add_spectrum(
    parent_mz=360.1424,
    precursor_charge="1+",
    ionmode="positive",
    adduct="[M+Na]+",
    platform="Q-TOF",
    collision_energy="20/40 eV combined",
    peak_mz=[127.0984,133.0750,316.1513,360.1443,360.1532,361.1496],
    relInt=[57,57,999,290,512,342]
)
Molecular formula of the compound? C18H19N5O2. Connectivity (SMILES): Cc1nn(C)c2nc(C=Cc3cnn(C4CCC4)c3)cc(C(=O)O)c12.
